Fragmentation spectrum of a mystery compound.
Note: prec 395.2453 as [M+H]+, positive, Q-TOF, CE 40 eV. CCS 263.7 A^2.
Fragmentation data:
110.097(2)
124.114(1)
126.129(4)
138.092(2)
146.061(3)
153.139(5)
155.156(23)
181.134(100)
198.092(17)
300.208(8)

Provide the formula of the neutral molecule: C23H30N4O2. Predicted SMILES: CN1CCCC2(CCN(C(=O)NCc3ccc(Cn4ccccc4=O)cc3)C2)C1.
